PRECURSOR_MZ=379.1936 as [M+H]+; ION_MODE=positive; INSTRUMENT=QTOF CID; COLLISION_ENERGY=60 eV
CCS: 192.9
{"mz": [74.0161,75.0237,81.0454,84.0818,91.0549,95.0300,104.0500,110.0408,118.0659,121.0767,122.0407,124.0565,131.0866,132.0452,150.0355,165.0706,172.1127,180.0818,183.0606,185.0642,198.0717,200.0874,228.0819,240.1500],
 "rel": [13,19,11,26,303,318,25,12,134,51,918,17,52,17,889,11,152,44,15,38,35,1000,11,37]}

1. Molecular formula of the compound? C22H23FN4O
2. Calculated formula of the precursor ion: C22H24FN4O+
3. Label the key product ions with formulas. 240.1500 C15H18N3+, 200.0874 C13H11FN+, 150.0355 C8H5FNO+, 122.0407 C7H5FN+, 95.0300 C6H4F+
4. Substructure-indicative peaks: 84.0818 = tetrahydropyridinium (piperidine type)
5. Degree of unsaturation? 13
6. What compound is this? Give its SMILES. O=C(Nc1ccc(F)cc1)C(c1ccccc1)N1CCC(n2cccn2)CC1
